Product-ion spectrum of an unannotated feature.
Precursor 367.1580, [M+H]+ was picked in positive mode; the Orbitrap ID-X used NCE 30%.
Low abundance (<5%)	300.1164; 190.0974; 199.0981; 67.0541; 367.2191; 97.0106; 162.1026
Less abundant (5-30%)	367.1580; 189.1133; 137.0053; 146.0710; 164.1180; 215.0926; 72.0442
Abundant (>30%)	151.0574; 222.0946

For [M+H]+ the neutral molecule weighs 367.1580 - 1.0073 = 366.1507.
Mass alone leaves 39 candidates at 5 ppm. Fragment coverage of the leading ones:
C10H20F2N10OS -0.8 ppm, 100%
C12H18N10O4 -1.4 ppm, 93%
C20H22N4OS -1.9 ppm, 100%
Fragment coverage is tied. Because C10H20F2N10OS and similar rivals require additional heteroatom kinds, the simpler C20H22N4OS is chosen (-1.9 ppm; RDBE 12).
Can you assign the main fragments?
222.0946 C12H16NOS+, loss of C8H7N3
215.0926 C11H11N4O+, loss of C9H12S
189.1133 C10H13N4+, loss of C10H10OS
151.0574 C9H11S+, loss of C11H12N4O
146.0710 C8H8N3+, loss of C12H15NOS
137.0053 C7H5OS+, loss of C13H18N4
72.0442 C3H6NO+, loss of C17H17N3S
Product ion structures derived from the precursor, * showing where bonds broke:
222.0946 *CCNC(=O)C1(c2cccs2)CCCC1
215.0926 *C(=O)NCCn1cc(-c2cccnc2)cn1
189.1133 *NCCn1cc(-c2cccnc2)cn1
151.0574 *C1(c2cccs2)CCCC1
The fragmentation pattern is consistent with O=C(NCCn1cc(-c2cccnc2)cn1)C1(c2cccs2)CCCC1, formula C20H22N4OS.
